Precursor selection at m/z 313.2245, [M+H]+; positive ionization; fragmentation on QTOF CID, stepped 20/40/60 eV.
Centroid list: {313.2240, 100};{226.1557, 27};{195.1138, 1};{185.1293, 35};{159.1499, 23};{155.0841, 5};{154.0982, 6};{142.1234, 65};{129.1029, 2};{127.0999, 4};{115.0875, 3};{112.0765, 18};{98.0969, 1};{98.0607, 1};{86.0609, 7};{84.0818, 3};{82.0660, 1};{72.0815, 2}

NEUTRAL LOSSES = C4H9NO (morpholine) to 226.1557
FORMULA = C15H28N4O3
SMILES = CN1CC(NC(=O)NC(C)(C)CN2CCOCC2)CCC1=O
NAME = 1-[2-methyl-1-(morpholin-4-yl)propan-2-yl]-3-(1-methyl-6-oxopiperidin-3-yl)urea
